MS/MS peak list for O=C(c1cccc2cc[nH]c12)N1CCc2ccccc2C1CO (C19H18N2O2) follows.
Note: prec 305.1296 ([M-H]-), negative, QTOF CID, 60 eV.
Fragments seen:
115.0437	10	C8H5N-
115.0563	7	C9H7-
116.0505	100	C8H6N-
